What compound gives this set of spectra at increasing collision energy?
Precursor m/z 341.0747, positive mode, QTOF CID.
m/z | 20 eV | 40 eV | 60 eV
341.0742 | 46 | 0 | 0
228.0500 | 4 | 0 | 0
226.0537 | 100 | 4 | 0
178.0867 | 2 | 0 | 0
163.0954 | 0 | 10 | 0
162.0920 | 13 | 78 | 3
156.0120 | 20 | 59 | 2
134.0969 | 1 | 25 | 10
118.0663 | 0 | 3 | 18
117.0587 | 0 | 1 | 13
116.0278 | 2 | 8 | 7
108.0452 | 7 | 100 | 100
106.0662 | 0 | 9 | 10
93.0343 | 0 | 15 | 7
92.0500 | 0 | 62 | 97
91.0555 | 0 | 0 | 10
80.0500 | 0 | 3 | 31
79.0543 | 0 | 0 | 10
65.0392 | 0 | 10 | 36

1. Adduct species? [M+H]+
2. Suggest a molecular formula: C13H16N4O3S2
3. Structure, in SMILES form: Cc1nnc(NS(=O)(=O)c2ccc(NC(=O)C(C)C)cc2)s1
